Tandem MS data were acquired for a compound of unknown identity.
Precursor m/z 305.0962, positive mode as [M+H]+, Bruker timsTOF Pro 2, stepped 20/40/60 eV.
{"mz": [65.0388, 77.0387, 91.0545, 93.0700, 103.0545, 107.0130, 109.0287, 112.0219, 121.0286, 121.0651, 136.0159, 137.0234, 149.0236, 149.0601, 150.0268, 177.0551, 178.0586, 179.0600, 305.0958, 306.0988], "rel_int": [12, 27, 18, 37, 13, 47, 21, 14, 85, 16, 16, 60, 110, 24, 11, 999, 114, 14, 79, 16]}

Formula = C15H16N2O3S
Smiles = Cc1csc(CNC(=O)c2ccc3c(c2)OCCCO3)n1
